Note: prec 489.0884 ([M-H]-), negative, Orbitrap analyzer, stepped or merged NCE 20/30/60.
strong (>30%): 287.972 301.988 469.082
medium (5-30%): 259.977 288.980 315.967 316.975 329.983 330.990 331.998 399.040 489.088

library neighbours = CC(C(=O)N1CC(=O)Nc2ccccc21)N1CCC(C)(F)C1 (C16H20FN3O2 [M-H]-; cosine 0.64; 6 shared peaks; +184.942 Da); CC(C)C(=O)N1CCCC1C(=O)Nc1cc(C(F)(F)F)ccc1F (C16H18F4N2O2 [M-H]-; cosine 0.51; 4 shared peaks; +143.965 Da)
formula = C23H21Cl2FN4O3
class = Benzodiazines
name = Poziotinib
smiles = C=CC(=O)N1CCC(Oc2cc3c(Nc4ccc(Cl)c(Cl)c4F)ncnc3cc2OC)CC1
